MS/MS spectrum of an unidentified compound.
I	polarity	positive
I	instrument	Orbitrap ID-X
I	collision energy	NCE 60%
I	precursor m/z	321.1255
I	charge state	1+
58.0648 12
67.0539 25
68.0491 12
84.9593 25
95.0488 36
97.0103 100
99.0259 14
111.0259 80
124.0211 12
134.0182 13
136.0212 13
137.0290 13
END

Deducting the [M+H]+ adduct from the precursor gives 321.1255 - 1.0073 = 320.1182 Da.
Formula: C16H20N2O3S, -3.9 ppm, RDBE 8 (one of 28 candidates at 5 ppm).
My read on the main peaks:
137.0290 C7H7NS+, loss of C9H14NO3
136.0212 C7H6NS+, loss of C9H15NO3
111.0259 C6H7S+, loss of C10H14N2O3
99.0259 C5H7S+, loss of C11H14N2O3
97.0103 C5H5S+, loss of C11H16N2O3
95.0488 C6H7O+, loss of C10H14N2O2S
67.0539 C5H7+, loss of C11H14N2O3S
Fragments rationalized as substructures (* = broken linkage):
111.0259 *CC(*)c1ccsc1
99.0259 *C(*)c1ccsc1
97.0103 *C(*)c1ccsc1
95.0488 *CCc1ccco1
Confirmed: CC1CN(C(=O)NCCc2ccco2)CC(c2ccsc2)O1 (C16H20N2O3S).
